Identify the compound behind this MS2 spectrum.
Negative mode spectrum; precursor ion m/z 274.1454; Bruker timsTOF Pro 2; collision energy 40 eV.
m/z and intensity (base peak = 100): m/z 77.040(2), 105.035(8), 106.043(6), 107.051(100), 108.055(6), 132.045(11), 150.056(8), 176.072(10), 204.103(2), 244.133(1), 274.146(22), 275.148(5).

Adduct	[M-H]-
Formula	C16H21NO3
Smiles	Cc1ccc(O)c(C(=O)NC2CCOC(C3CC3)C2)c1
Name	N-(2-cyclopropyloxan-4-yl)-2-hydroxy-5-methylbenzamide
